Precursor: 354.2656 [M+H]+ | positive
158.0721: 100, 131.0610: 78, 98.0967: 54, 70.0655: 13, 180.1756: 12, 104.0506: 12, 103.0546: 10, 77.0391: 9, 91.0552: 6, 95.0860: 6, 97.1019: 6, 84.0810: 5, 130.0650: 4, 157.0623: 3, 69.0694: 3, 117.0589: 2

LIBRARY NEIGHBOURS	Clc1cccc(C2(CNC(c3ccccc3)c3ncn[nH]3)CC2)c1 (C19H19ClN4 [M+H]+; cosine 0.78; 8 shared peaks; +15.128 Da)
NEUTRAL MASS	353.2579
CANDIDATE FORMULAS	C21H31N5 (+1.1 ppm), C20H35NO4 (+4.9 ppm), C15H36ClN5O2 (+7.3 ppm); 15 CHNOPSFCl formulas within 10 ppm
FORMULA	C21H31N5
FRAGMENTS	158.0721 C9H8N3+, 98.0967 C6H12N+, 70.0655 C4H8N+
SMILES	c1ccc(C(NC2CCN(CC3CCCCC3)CC2)c2nnc[nH]2)cc1
INSTRUMENT	Bruker timsTOF Pro 2
COLLISION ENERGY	60 eV
CCS	187.7
